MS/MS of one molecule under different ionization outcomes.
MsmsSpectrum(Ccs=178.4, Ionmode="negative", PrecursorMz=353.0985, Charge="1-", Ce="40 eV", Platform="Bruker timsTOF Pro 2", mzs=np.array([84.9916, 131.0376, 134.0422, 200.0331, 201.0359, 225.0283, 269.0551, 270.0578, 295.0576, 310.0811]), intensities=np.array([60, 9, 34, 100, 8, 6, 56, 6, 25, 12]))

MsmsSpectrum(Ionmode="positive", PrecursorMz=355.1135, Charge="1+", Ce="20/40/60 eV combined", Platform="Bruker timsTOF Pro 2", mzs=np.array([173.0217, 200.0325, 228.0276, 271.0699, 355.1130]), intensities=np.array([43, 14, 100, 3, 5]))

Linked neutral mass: 354.1058 from 353.0985 as [M-H]-; 354.1062 from 355.1135 as [M+H]+
{"formula": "C14H13F3N6O2", "fragments": "from the [M+H]+ precursor, 228.0276 C10H5F3NO2+, 200.0325 C9H5F3NO+", "smiles": "Cn1nnnc1C(C)NC(=O)c1cc2ccc(OC(F)(F)F)cc2[nH]1"}
